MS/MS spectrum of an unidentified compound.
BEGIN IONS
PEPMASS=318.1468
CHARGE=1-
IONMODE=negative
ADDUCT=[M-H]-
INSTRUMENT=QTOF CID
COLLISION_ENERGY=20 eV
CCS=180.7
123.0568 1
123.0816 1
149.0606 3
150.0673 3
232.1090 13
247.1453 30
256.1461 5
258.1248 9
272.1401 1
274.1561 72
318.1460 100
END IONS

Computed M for [M-H]-: 318.1468 + 1.0073 = 319.1541
10 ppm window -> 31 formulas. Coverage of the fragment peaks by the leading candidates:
C9H21N9O2S +0.6 ppm, 100%
C14H26NO5P -2.5 ppm, 100%
C16H21N3O4 +2.7 ppm, 100%
Equal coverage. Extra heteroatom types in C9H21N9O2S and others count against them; C16H21N3O4 stands (+2.7 ppm, RDBE 8).
Peak-by-peak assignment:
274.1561 C15H20N3O2-, loss of carbon dioxide (CO2)
258.1248 C14H16N3O2-, loss of C2H4O2
256.1461 C15H18N3O-, loss of CH2O3
232.1090 C12H14N3O2-, loss of C4H6O2
149.0606 C9H9O2-, loss of C7H11N3O2
Candidate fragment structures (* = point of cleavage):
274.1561 *C(C)(C)n1cc(NC(=O)c2cc(CC)c(CC)o2)cn1
232.1090 *n1cc(NC(=O)c2cc(CC)c(CC)o2)cn1
149.0606 *C(=O)c1cc(CC)c(CC)o1
So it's CCc1cc(C(=O)Nc2cnn(C(C)(C)C(=O)O)c2)oc1CC, which fits C16H21N3O4.
